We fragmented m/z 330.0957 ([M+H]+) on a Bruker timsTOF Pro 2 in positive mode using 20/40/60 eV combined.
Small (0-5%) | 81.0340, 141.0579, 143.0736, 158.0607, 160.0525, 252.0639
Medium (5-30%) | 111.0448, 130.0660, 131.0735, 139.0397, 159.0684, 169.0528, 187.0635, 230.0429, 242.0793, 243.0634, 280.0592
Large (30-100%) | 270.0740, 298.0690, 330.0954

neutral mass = 329.0875
precursor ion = C15H15F3NO4+
fragments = 298.0690 C14H11F3NO3+, 280.0592 C14H9F3NO2+, 270.0740 C13H11F3NO2+, 252.0639 C13H9F3NO+, 242.0793 C12H11F3NO+, 159.0684 C10H9NO+, 81.0340 C5H5O+
neutral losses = CH4O (methanol) to 298.0690
formula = C15H14F3NO4
rdbe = 8
groups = amide, methoxy, benzene ring, furan, trifluoromethyl
smiles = COCc1ccc(C(=O)Nc2cccc(OCC(F)(F)F)c2)o1
